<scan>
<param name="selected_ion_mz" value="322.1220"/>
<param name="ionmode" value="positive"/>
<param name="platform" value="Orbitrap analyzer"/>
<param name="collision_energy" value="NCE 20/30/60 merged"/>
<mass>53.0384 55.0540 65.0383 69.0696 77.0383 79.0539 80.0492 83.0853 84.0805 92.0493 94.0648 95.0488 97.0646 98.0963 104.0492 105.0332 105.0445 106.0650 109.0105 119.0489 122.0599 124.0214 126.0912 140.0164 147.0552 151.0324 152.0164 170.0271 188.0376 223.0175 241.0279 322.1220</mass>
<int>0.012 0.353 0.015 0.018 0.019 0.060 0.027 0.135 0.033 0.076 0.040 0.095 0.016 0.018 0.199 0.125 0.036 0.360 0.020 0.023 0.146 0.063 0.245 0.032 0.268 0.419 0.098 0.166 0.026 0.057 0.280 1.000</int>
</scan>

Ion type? [M+H]+. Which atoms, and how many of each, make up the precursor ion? C15H20N3O3S+. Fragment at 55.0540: C4H7+. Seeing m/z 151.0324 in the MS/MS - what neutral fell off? C8H13NO3. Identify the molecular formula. C15H19N3O3S. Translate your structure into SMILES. CC1CCN(C(=O)C2=NN(C)c3ccccc3S2(=O)=O)CC1.
